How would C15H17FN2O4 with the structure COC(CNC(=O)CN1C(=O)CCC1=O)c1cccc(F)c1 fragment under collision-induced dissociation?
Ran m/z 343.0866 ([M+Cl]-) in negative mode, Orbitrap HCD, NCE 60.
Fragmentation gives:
41.9981 ... 100 <CNO->, 95.0609 ... 59 <C5H7N2->, 228.0468 ... 49
